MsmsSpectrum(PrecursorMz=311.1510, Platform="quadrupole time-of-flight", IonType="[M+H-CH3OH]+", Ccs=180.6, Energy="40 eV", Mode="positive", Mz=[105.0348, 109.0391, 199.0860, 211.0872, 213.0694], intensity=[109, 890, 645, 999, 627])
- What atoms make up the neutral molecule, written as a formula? C18H22N4O3
- Key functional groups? lactam; methoxy; tertiary amine; benzene ring; piperazine
- Best-matching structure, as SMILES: n1c(C2(OC)CCC2)noc1-c1ccc(CN2CCNC(=O)C2)cc1
